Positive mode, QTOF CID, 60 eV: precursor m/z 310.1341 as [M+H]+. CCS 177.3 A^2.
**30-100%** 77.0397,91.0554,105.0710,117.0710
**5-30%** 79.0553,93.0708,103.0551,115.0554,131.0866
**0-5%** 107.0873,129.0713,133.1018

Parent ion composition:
C13H20N5O2S+
What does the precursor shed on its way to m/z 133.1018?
C3H7N5O2S
Marker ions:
77.0397 = phenyl
Formula:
C13H19N5O2S
Double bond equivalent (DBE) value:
7
What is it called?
4-tert-butyl-N-[(2-methyl-2H-1,2,3,4-tetrazol-5-yl)methyl]benzene-1-sulfonamide
Annotation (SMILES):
Cn1nnc(CNS(=O)(=O)c2ccc(C(C)(C)C)cc2)n1
